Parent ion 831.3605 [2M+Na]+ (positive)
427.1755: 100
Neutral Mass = 404.1848
Formula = C23H24N4O3
Precursor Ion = C46H48N8NaO6+
Name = benzyl 3-{5-methylpyrazolo[1,5-a]pyrimidine-3-amido}bicyclo[2.2.1]heptane-2-carboxylate
Smiles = Cc1ccn2ncc(C(=O)NC3C4CCC(C4)C3C(=O)OCc3ccccc3)c2n1
Instrument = Bruker timsTOF Pro 2
Collision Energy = 60 eV
Ccs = 284.1
